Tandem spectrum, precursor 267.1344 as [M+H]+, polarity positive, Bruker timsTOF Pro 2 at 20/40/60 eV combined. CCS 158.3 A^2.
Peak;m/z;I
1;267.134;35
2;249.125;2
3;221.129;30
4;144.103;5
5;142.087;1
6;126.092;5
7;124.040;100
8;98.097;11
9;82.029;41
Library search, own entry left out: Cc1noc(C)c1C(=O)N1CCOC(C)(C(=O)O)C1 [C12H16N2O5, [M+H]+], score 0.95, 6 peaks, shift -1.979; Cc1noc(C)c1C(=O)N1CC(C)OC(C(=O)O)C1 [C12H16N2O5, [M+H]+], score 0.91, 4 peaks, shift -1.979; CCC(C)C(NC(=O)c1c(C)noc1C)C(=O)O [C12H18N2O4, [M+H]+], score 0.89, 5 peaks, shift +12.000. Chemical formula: C13H18N2O4. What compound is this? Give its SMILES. Cc1noc(C)c1C(=O)N1CC(C)C(C)(C(=O)O)C1.
